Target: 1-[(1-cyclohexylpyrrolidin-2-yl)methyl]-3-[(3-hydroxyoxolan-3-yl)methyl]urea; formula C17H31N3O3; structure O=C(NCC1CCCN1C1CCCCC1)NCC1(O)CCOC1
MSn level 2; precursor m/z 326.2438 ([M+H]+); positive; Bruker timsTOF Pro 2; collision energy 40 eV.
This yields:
ProductMz	RA	Ion
84.0809	838	C5H10N+
101.1079	227	C5H13N2+
127.0871	999	C6H11N2O+
166.1597	986	C11H20N+
183.1862	271	C11H23N2+
209.1654	692	C12H21N2O+
326.2438	256	C17H32N3O3+
